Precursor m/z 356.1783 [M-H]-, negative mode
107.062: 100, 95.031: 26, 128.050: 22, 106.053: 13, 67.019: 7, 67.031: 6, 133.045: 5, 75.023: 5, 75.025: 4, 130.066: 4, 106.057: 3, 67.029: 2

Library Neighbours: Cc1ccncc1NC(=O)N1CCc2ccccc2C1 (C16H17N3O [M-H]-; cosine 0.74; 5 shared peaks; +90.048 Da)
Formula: C20H24FN3O2
Fragments: 128.050 C9H6N-; 107.062 C6H7N2-; 95.031 C6H4F-
Smiles: CC(C)n1nccc1C1OCCC1C(=O)NC1CC1c1ccccc1F
Instrument: Bruker timsTOF Pro 2
Collision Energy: 60 eV
Ccs: 189.5
